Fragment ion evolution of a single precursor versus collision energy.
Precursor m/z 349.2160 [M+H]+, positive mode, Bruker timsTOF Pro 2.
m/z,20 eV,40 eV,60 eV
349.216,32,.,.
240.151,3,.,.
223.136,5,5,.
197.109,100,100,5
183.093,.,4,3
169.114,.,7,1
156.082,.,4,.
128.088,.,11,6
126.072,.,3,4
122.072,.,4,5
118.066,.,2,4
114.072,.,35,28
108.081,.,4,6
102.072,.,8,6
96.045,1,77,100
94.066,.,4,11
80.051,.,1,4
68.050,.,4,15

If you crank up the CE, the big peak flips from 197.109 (C10H14FN2O+) to 96.045 (C5H6NO+).
- Main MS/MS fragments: 197.109 C10H14FN2O+; 128.088 C7H11FN+; 114.072 C6H9FN+; 96.045 C5H6NO+; 68.050 C4H6N+
- Proposed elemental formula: C17H25FN6O
- Write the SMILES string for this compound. Cc1cc(CN2CC(F)CC2CN(C)Cc2nc(C3CC3)n[nH]2)on1
